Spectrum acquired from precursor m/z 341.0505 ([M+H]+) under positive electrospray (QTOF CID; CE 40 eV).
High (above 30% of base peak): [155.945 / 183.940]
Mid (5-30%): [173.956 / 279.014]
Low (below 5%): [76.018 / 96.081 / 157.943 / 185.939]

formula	C14H17BrN2O3
groups	carboxylic acid; amide; pyridine; piperidine; aryl bromide
name	3-[1-(5-bromopyridine-2-carbonyl)piperidin-3-yl]propanoic acid
smiles	O=C(O)CCC1CCCN(C(=O)c2ccc(Br)cn2)C1
